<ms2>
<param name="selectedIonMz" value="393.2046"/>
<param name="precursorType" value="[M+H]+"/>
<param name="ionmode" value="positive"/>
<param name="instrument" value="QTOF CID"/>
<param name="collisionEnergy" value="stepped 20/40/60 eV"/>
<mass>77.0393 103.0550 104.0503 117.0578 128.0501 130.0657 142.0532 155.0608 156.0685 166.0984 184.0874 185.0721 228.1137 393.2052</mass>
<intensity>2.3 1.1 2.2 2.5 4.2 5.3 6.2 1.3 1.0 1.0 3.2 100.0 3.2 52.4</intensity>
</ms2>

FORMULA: C21H24N6O2
GROUPS: amide, methoxy, aniline nitrogen, benzene ring, piperazine, pyrazole, pyrimidine
SMILES: COc1cc(C)nc(N2CCN(C(=O)c3nn(-c4ccccc4)cc3C)CC2)n1
